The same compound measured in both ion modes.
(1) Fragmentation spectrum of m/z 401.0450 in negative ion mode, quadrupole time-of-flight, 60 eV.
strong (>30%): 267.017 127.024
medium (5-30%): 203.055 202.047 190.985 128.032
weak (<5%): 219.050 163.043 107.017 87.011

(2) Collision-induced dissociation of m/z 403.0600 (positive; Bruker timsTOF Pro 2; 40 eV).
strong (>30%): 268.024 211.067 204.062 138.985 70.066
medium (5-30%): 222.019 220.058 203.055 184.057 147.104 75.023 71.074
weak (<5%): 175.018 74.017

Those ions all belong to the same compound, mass 402.0523 from 401.0450 as [M-H]-; 402.0527 from 403.0600 as [M+H]+.
{"formula": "C16H16F2N2O4S2", "fragments": "from the [M-H]- precursor, 128.032 C6H4F2N-", "smiles": "O=S(=O)(Nc1cc(F)cc(F)c1)c1ccc(S(=O)(=O)N2CCCC2)cc1"}
